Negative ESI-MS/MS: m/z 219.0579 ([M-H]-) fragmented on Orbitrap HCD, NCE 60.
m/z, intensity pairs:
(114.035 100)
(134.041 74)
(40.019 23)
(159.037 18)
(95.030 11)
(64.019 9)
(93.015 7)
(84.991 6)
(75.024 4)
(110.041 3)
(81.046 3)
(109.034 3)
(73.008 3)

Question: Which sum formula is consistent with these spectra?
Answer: C11H9FN2O2
Question: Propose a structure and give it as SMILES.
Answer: Cc1nn(-c2cccc(F)c2)cc1C(=O)O
Question: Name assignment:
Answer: 1-(3-fluorophenyl)-3-methyl-1H-pyrazole-4-carboxylic acid
